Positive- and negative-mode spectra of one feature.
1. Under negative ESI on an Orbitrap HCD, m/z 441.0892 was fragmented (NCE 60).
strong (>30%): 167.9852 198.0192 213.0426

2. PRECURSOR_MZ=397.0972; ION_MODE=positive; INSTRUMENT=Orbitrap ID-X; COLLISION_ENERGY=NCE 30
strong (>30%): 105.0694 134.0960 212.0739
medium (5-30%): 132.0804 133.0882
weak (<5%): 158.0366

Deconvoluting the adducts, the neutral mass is 396.0910 from 441.0892 as [M+HCOO]-; 396.0899 from 397.0972 as [M+H]+.
1. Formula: C18H21ClN2O4S
2. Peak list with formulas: from the [M+HCOO]- precursor, 213.0426 C9H10ClN2O2-, 167.9852 C7H3ClNO2-
3. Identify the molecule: N-(3-chloro-4-methoxyphenyl)-2-[(methylsulfonyl)(2-phenylethyl)amino]acetamide
4. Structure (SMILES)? COc1ccc(NC(=O)CN(CCc2ccccc2)S(C)(=O)=O)cc1Cl
